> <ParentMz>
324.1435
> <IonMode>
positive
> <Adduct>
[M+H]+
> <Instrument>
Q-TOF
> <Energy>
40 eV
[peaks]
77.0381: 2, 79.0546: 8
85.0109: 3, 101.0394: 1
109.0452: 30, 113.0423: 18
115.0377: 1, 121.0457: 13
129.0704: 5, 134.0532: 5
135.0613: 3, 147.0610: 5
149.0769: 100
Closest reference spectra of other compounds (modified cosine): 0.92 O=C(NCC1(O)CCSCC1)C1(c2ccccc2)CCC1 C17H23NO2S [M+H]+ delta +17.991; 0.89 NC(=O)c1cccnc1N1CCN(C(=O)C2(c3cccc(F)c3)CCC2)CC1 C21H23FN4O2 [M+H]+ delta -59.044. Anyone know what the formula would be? C17H22FNO2S. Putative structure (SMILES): O=C(NCC1(O)CCSCC1)C1(c2cccc(F)c2)CCC1. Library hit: 1-(3-fluorophenyl)-N-[(4-hydroxythian-4-yl)methyl]cyclobutane-1-carboxamide.
